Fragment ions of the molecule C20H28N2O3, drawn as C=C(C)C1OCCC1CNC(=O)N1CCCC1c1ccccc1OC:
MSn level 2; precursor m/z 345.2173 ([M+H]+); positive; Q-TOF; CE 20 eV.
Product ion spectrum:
70.066	30	C4H8N+
121.065	5	C8H9O+
125.097	25	C8H13O+
161.097	5	C11H13O+
204.103	100	C12H14NO2+
221.129	7	C12H17N2O2+
233.129	13	C13H17N2O2+
345.218	44	C20H29N2O3+
